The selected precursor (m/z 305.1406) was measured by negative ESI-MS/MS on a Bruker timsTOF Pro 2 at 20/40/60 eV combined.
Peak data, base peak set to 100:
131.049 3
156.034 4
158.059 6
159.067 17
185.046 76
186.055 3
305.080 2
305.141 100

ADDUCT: [M-H]-
PRECURSOR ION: C18H17N4O-
FRAGMENTS: 185.046 C9H5N4O-; 159.067 C8H7N4-
FORMULA: C18H18N4O
GROUPS: amide, benzene ring
SMILES: Cc1ccc(C)c(CC(=O)Nc2cccc(-c3nnc[nH]3)c2)c1
